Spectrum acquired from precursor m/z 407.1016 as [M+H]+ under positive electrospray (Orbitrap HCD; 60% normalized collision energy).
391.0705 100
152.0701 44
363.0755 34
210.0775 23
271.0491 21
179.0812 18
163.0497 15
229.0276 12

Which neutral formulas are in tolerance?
C20H15ClN6O2 (-0.4 ppm), C10H12F6N8O3 (+1.6 ppm), C16H24FN2O3PS2 (-1.7 ppm), C16H13F3N8S (+1.8 ppm), C10H15F5N8O2S (-3.8 ppm); 110 CHNOPSFCl formulas within 5 ppm
Deduce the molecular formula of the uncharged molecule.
C20H15ClN6O2
Note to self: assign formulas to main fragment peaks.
391.0705 C19H12ClN6O2+; 363.0755 C18H12ClN6O+; 271.0491 C12H8ClN6+
Annotated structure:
COc1ccc(-c2nc3c4cnn(-c5ccccc5Cl)c4ncn3n2)cc1OC
